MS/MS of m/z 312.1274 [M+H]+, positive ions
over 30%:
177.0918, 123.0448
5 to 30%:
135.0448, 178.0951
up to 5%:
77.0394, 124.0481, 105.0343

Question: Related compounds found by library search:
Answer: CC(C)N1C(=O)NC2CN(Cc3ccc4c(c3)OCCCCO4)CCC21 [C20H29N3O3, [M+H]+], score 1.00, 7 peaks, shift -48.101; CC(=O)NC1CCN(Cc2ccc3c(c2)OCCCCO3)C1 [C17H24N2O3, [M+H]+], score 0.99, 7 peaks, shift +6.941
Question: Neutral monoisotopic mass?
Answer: 311.1191
Question: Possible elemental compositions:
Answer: C11H20F2N3O3P (-2.9 ppm), C15H21NO4S (+3.2 ppm), C13H24ClFNO2P (-5.1 ppm), C16H22FNS2 (+7.6 ppm); 33 CHNOPSFCl formulas within 10 ppm
Question: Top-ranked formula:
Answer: C15H21NO4S
Question: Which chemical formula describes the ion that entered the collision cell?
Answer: C15H22NO4S+
Question: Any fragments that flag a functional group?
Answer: 77.0394 = phenyl
Question: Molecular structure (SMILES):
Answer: CS(=O)(=O)C1CN(Cc2ccc3c(c2)OCCCCO3)C1
Question: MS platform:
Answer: Bruker timsTOF Pro 2
Question: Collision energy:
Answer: stepped 20/40/60 eV
Question: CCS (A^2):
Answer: 175.2
